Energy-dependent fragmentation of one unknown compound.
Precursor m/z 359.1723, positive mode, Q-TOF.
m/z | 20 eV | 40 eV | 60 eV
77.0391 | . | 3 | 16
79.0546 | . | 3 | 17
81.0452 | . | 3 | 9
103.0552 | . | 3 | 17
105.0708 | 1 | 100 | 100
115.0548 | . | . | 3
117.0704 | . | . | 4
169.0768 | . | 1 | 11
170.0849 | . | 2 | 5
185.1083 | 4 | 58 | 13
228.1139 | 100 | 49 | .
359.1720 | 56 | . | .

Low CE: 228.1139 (C13H14N3O+) most intense. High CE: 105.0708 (C8H9+) most intense.
ADDUCT: [M+H]+
FRAGMENTS: 228.1139 C13H14N3O+; 185.1083 C12H13N2+; 169.0768 C11H9N2+; 105.0708 C8H9+; 103.0552 C8H7+; 79.0546 C6H7+; 77.0391 C6H5+
FORMULA: C18H22N4O4
SMILES: c1ccccc1CCn1ccnc1CNC(=O)N1CCOC(C(=O)O)C1
NAME: 4-({[1-(2-phenylethyl)-1H-imidazol-2-yl]methyl}carbamoyl)morpholine-2-carboxylic acid
